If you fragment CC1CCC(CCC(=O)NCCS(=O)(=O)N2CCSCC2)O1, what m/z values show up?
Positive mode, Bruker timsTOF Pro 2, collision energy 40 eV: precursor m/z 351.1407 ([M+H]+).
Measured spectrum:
95.086/1.000 "C7H11+"
81.071/0.817 "C6H9+"
123.081/0.639 "C8H11O+"
126.023/0.442
248.096/0.386 "C10H18NO4S+"
230.085/0.382 "C10H16NO3S+"
104.053/0.282 "C4H10NS+"
166.123/0.232 "C10H16NO+"
164.038/0.222 "C5H10NO3S+"
188.038/0.180 "C7H10NO3S+"
79.055/0.145 "C6H7+"
141.092/0.111 "C8H13O2+"
211.058/0.081
93.071/0.078 "C7H9+"
99.081/0.073 "C6H11O+"
184.134/0.067 "C10H18NO2+"
CCS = 185.9
